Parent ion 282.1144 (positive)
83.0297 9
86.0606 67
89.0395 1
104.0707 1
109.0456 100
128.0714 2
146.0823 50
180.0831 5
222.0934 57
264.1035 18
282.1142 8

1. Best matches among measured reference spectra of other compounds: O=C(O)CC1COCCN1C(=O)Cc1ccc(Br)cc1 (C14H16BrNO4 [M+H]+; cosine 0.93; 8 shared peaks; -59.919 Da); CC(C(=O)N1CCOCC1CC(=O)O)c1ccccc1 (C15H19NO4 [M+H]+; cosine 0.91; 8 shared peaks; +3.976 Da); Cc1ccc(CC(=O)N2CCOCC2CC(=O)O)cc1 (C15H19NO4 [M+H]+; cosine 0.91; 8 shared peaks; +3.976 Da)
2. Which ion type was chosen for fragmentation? [M+H]+
3. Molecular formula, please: C14H16FNO4
4. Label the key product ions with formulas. 222.0934 C12H13FNO2+; 109.0456 C7H6F+; 86.0606 C4H8NO+
5. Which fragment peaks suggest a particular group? 109.0456 = fluorobenzyl
6. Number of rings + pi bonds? 7
7. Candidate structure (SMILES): O=C(O)CC1COCCN1C(=O)Cc1cccc(F)c1
8. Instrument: Bruker timsTOF Pro 2
9. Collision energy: 20/40/60 eV combined
10. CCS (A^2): 159.7
